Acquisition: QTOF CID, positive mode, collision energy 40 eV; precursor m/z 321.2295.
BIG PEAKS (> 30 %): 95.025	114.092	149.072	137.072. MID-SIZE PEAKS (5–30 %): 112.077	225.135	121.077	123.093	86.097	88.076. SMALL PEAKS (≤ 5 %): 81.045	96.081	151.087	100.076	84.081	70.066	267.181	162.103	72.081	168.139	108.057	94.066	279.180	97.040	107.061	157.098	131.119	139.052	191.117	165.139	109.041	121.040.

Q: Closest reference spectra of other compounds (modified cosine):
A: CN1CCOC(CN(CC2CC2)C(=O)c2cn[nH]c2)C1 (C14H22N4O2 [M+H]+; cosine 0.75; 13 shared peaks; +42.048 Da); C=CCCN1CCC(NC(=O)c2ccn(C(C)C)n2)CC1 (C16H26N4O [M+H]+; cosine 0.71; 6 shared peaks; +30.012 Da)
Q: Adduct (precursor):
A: [M+H]+
Q: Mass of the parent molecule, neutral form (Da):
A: 320.2212
Q: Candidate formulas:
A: C10H28N10S (+1.0 ppm), C16H33ClN2O2 (-2.6 ppm), C17H28N4O2 (+3.1 ppm), C10H25FN10O (+7.9 ppm); 12 CHNOPSFCl formulas within 10 ppm
Q: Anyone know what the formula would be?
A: C17H28N4O2
Q: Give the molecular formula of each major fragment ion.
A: 149.072 C8H9N2O+, 114.092 C6H12NO+, 95.025 C4H3N2O+
Q: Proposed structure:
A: CC(C)n1nccc1C(=O)N(CC1CC1)CC1CN(C)CCO1
Q: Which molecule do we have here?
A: N-(cyclopropylmethyl)-N-[(4-methylmorpholin-2-yl)methyl]-1-(propan-2-yl)-1H-pyrazole-5-carboxamide
